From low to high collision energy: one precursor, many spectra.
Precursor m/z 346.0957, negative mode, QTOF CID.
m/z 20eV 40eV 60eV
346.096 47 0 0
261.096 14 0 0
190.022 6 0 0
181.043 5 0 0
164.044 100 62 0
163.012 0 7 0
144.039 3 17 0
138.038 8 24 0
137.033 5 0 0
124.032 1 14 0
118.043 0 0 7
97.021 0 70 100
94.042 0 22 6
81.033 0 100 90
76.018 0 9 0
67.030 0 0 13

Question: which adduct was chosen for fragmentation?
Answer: [M-H]-
Question: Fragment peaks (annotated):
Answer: 261.096 C10H12F3N4O-, 164.044 C5H5F3N3-, 138.038 C7H8NS-, 124.032 C5H3FN3-, 81.033 C5H5O-, 67.030 C3H3N2-
Question: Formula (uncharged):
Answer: C13H16F3N5OS
Question: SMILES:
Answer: CCC(C)(NC(=O)Nc1cnn(CC(F)(F)F)c1)c1nccs1
Question: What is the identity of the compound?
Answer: 1-[2-(1,3-thiazol-2-yl)butan-2-yl]-3-[1-(2,2,2-trifluoroethyl)-1H-pyrazol-4-yl]urea
